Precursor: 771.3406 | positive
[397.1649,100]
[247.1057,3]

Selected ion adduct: [2M+Na]+
Formula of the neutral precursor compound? C19H23FN4O3
Which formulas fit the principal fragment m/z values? 397.1649 C19H23FN4NaO3+
What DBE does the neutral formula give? 10
Moieties: amide, lactam, benzene ring, piperazine, aryl fluoride
Suggested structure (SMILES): C(=O)(CCc1nc(-c2ccc(F)c(C)c2)no1)N1CCN(C)C(=O)C1(C)C
Instrument: Bruker timsTOF Pro 2
CE: 40 eV
CCS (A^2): 267.9
